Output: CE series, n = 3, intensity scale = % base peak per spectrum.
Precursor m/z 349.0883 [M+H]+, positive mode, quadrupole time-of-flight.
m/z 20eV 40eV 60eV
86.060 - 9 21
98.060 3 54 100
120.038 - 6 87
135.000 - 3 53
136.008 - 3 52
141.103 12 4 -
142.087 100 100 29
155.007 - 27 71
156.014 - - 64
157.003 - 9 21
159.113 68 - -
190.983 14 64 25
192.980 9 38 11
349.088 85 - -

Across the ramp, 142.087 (C7H12NO2+) is the base peak at the low end and 98.060 (C5H8NO+) at the high end.
FORMULA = C15H19Cl2FN2O2
SMILES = CC(NCC(O)CN1CCCC1=O)c1cc(F)c(Cl)cc1Cl
